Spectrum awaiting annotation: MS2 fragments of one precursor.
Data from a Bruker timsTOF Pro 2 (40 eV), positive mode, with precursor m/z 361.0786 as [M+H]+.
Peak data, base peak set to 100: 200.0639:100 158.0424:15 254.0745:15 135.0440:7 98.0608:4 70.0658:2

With [M+H]+ as the ion type, we get M = 361.0786 - 1.0073 = 360.0713.
Elemental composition C13H14F2N4O4S (+2.6 ppm, RDBE 8), picked from 141 formulas within 10 ppm.
Working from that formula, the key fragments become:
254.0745 C11H10F2N3O2+, loss of C2H5NO2S
200.0639 C8H8F2N3O+, loss of C5H7NO3S
Likely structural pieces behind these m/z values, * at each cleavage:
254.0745 *CC(*)c1nc(-c2ccc(OCC(F)F)cn2)no1
What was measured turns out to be CN1CCC(c2nc(-c3ccc(OCC(F)F)cn3)no2)S1(=O)=O, i.e. C13H14F2N4O4S.
